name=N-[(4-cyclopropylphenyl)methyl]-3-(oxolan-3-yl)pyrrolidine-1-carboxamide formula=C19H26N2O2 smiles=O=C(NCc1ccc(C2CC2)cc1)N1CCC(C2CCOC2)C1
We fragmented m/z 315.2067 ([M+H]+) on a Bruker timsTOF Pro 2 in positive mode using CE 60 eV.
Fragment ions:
91.055:999[C7H7+] 116.062:529[C9H8+] 115.055:395[C9H7+] 131.086:394[C10H11+] 129.070:157[C10H9+] 128.062:107[C10H8+] 103.055:74[C8H7+] 77.039:60[C6H5+] 142.123:57[C8H16NO+] 105.070:50[C8H9+] 95.086:41[C7H11+] 79.054:35[C6H7+] 127.055:30[C10H7+]
